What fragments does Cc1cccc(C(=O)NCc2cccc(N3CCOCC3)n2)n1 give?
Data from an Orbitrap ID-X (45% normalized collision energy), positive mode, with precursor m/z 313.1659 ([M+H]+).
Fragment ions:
big peaks (>30%): 177.1025 | mid-size peaks (5-30%): 133.0761,106.0651,110.0601,134.0839,147.0918,195.1131,134.0601
